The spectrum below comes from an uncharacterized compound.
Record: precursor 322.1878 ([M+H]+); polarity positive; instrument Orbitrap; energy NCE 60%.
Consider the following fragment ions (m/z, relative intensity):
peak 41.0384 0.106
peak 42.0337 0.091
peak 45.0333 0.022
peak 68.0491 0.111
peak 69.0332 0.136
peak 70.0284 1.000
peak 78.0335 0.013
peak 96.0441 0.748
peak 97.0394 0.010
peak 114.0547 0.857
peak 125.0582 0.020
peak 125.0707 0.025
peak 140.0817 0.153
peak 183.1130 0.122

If [M+H]+ is correct, the neutral compound is 322.1878 - 1.0073 = 321.1805 Da.
Got 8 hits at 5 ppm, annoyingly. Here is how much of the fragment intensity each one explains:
C15H23N5O3 +1.4 ppm, 100%
C12H24FN5O4 -2.2 ppm, 100%
C13H28N3O4P -3.8 ppm, 100%
C10H24ClN9O +4.0 ppm, 71%
C9H24N9O2P +4.6 ppm, 100%
Parsimony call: C15H23N5O3 (+1.4 ppm, RDBE 7) beats C12H24FN5O4, which covers the fragments equally but needs more heteroatom kinds.
Can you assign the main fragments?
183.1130 C9H15N2O2+, loss of C6H9N3O
140.0817 C6H10N3O+, loss of C9H14N2O2
114.0547 C5H8NO2+, loss of C10H16N4O
96.0441 C5H6NO+, loss of C10H18N4O2
70.0284 C3H4NO+, loss of C12H20N4O2
69.0332 C4H5O+, loss of C11H19N5O2
68.0491 C4H6N+, loss of C11H18N4O3
42.0337 C2H4N+, loss of C13H20N4O3
41.0384 C3H5+, loss of C12H19N5O3
Fragment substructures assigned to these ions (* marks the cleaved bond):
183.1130 *C1CCN(C(=O)N2CCOCC2)C1
140.0817 *Oc1ccc(N(C)C)nn1
114.0547 *C(=O)N1CCOCC1
96.0441 *C(=O)N1CCC(*)C1
Output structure CN(C)c1ccc(OC2CCN(C(=O)N3CCOCC3)C2)nn1, formula C15H23N5O3.
